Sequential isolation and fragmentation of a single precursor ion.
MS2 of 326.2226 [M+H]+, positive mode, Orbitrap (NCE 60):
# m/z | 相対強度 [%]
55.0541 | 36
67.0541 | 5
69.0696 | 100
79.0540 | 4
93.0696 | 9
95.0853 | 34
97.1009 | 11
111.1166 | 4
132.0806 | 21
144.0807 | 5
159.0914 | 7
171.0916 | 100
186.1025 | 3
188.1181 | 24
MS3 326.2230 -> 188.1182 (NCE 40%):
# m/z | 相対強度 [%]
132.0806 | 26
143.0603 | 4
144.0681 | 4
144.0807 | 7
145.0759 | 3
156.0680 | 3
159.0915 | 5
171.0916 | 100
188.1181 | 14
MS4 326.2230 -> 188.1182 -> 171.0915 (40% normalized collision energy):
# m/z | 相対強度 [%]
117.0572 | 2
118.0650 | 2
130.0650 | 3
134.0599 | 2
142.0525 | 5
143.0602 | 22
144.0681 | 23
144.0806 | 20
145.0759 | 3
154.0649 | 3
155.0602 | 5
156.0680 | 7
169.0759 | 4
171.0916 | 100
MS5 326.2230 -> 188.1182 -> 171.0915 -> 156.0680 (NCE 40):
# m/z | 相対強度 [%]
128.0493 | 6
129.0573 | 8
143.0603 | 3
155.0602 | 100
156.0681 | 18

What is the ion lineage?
C20H28N3O+ -(C9H14O)-> C11H14N3+ -(H3N)-> C11H11N2+ -(CH3)-> C10H8N2+
FORMULA: C20H27N3O
SMILES: CC1CCCCC1CC(=O)N1CCC(C#N)(c2ccccn2)CC1
